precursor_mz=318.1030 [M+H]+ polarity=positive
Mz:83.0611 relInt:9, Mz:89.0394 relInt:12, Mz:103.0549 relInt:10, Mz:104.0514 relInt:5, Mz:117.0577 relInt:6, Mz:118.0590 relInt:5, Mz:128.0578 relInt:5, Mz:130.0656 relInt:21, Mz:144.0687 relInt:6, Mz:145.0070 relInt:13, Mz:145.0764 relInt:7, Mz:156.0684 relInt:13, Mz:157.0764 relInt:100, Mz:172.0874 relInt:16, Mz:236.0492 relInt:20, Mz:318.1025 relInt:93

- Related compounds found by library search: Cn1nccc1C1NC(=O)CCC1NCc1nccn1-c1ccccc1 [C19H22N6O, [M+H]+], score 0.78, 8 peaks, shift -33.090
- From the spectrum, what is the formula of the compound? C14H15N5O2S
- Ion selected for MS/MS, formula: C14H16N5O2S+
- Assign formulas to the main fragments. 236.0492 C10H10N3O2S+, 172.0874 C10H10N3+, 157.0764 C10H9N2+, 156.0684 C10H8N2+, 145.0070 C4H5N2O2S+
- Functional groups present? sulfonamide; benzene ring; pyrazole
- Propose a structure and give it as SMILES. Cc1[nH]ncc1S(=O)(=O)NCc1cccc(-n2cccn2)c1
- MS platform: Bruker timsTOF Pro 2
- CE: 20/40/60 eV combined
- CCS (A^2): 166.0
